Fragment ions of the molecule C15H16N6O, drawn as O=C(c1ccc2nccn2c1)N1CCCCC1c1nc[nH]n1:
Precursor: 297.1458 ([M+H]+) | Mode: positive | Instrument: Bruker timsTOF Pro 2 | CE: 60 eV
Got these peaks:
tall: 118.0530 [C7H6N2+],119.0607 [C7H7N2+],117.0451 [C7H5N2+],78.0341 [C5H4N+],157.0640 | medium: 147.0556 [C8H7N2O+],240.1135,145.0399 [C8H5N2O+],95.0606 [C5H7N2+],185.0589,132.0681,143.0605,212.1184 [C13H14N3+],131.0603,212.0822 [C12H10N3O+],108.0557 [C5H6N3+]
